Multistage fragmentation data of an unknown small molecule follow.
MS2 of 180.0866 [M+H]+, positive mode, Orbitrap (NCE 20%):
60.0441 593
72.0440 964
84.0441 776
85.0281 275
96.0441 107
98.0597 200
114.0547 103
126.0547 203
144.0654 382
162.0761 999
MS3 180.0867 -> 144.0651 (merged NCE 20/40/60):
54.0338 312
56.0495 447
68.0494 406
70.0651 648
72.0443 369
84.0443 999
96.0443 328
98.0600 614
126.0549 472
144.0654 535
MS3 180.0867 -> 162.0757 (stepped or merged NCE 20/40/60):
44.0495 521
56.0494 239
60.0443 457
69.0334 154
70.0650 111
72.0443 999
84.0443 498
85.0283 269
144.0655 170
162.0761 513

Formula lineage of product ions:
C6H14NO5+ -(H4O2)-> C6H10NO3+
C6H14NO5+ -(H2O)-> C6H12NO4+
Molecular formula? C6H13NO5
What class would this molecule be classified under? Organooxygen compounds
Molecular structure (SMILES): NC(C(O)C=O)C(O)C(O)CO
Which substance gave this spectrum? Kanosamine
